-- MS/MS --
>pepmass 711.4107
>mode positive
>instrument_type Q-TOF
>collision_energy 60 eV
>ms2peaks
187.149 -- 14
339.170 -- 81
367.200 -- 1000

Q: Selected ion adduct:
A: [2M+Na]+
Q: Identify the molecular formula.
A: C20H28N2O3
Q: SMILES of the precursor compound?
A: CC(C)(C)c1ccc(C2(C(=O)N3CCOC(C(N)=O)C3)CCC2)cc1
Q: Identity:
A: 4-[1-(4-tert-butylphenyl)cyclobutanecarbonyl]morpholine-2-carboxamide
